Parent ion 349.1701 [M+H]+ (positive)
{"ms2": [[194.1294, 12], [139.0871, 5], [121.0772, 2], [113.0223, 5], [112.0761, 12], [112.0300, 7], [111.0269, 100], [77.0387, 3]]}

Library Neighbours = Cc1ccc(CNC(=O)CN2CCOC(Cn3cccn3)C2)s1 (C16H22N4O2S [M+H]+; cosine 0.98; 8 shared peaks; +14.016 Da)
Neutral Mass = 348.1620
Formula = C17H24N4O2S
Precursor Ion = C17H25N4O2S+
Fragments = 194.1294 C10H16N3O+; 139.0871 C7H11N2O+; 112.0761 C6H10NO+; 111.0269 C6H7S+
Smiles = Cc1cnn(CC2CN(CC(=O)NCc3ccc(C)s3)CCO2)c1
Name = 2-{2-[(4-methyl-1H-pyrazol-1-yl)methyl]morpholin-4-yl}-N-[(5-methylthiophen-2-yl)methyl]acetamide
Instrument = Bruker timsTOF Pro 2
Collision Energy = 40 eV
Ccs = 185.1
